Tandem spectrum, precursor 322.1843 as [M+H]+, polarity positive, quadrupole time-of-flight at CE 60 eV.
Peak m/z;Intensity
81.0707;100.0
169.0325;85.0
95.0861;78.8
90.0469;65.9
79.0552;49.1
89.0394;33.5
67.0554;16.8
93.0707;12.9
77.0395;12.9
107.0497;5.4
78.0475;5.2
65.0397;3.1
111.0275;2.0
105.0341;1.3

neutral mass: 321.1763
fragments: 169.0325 C8H9O2S+; 95.0861 C7H11+; 81.0707 C6H9+
formula: C18H27NO2S
name: N-[(3-methanesulfonylphenyl)methyl]spiro[4.5]decan-1-amine
smiles: CS(=O)(=O)c1cccc(CNC2CCCC23CCCCC3)c1
